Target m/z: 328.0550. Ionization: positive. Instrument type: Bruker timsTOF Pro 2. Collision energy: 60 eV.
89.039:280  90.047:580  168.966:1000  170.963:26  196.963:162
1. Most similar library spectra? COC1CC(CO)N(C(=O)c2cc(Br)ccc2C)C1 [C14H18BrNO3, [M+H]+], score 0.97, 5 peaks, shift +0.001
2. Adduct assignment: [M+H]+
3. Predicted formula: C14H18BrNO3
4. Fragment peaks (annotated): 168.966 C7H6Br+, 90.047 C7H6+, 89.039 C7H5+
5. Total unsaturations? 6
6. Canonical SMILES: Cc1cc(Br)cc(C(=O)NC(CC(C)C)C(=O)O)c1
